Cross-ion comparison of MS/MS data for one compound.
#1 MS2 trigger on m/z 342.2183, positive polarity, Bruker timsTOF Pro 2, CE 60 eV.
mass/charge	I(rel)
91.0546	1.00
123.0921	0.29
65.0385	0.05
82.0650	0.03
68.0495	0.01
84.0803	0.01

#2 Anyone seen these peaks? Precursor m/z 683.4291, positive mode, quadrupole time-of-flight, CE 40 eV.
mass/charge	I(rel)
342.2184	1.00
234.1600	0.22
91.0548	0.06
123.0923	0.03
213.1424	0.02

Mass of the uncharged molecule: 341.2110 from 342.2183 as [M+H]+; 341.2109 from 683.4291 as [2M+H]+.
What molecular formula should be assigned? C20H27N3O2
Which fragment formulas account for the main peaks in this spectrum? from the [2M+H]+ precursor, 342.2184 C20H28N3O2+, 234.1600 C13H20N3O+, 91.0548 C7H7+
Enter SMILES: Cc1n[nH]c(C)c1C(C)C(=O)NC1CCCC1OCc1ccccc1
